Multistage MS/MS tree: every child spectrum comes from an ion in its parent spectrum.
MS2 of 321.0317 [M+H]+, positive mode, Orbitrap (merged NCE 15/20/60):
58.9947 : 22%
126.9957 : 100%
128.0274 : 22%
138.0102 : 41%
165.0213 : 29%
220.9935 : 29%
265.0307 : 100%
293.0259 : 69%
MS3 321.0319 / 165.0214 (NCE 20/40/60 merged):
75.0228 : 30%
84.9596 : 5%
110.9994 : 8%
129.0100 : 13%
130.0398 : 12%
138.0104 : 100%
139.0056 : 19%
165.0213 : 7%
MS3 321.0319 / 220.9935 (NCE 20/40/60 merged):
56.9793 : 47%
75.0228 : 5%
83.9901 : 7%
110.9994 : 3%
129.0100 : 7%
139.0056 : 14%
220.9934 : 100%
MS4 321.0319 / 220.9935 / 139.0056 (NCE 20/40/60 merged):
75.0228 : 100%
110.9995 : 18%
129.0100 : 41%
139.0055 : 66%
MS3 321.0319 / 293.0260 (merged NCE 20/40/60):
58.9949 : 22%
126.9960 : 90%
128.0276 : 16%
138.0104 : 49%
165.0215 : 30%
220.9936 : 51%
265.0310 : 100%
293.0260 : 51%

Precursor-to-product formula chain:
C12H10ClN6OS+, minus N2 gives C12H10ClN4OS+
{"formula": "C12H9ClN6OS", "name": "2-[5-(4-chlorophenyl)-1H-tetraazol-1-yl]-N-(1,3-thiazol-2-yl)acetamide", "smiles": "O=C(Cn1nnnc1-c1ccc(Cl)cc1)Nc1nccs1"}
